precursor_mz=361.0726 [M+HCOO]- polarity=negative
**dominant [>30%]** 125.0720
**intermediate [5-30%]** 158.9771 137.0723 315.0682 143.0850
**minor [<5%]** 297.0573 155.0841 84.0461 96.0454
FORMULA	C14H18Cl2N2O2
FRAGMENTS	315.0682 C14H17Cl2N2O2-, 297.0573 C14H15Cl2N2O-, 158.9771 C7H5Cl2-, 137.0723 C7H9N2O-, 125.0720 C6H9N2O-
RDBE	6
NAME	4-[4-(3,4-dichlorophenyl)butanamido]butanamide
SMILES	NC(=O)CCCNC(=O)CCCc1ccc(Cl)c(Cl)c1
INSTRUMENT	Bruker timsTOF Pro 2
COLLISION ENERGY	40 eV
CCS	185.7
